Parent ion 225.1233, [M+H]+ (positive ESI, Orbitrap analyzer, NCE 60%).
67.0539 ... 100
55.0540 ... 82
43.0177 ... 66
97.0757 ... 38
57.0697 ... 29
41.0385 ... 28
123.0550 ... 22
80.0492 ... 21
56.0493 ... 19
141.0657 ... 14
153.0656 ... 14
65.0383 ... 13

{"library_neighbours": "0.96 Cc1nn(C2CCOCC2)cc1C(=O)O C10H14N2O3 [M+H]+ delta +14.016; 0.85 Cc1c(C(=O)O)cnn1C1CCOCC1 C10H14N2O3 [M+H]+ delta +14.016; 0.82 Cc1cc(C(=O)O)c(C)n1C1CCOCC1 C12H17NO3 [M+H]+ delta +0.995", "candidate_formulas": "C11H16N2O3 (-0.3 ppm), C9H18F2N2S (+0.7 ppm), C6H17ClN6O (+3.5 ppm)", "formula": "C11H16N2O3", "precursor_ion": "C11H17N2O3+", "fragments": "123.0550 C6H7N2O+; 97.0757 C5H9N2+; 80.0492 C5H6N+; 67.0539 C5H7+; 57.0697 C4H9+; 55.0540 C4H7+; 43.0177 C2H3O+; 41.0385 C3H5+", "groups": "carboxylic acid, pyrazole", "smiles": "c1(C)nn(C2CCOCC2)c(C)c1C(=O)O"}
